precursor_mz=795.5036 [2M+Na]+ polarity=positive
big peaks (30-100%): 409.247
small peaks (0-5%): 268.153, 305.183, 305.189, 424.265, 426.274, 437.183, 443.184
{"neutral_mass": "386.2569", "formula": "C23H34N2O3", "rdbe": "8", "smiles": "c1cc(C)ccc1C(=O)N1CCC(NC(=O)C(CC)OC2CCCCC2)CC1", "name": "2-(cyclohexyloxy)-N-[1-(4-methylbenzoyl)piperidin-4-yl]butanamide", "instrument": "Bruker timsTOF Pro 2", "collision_energy": "60 eV", "ccs": "283.1"}
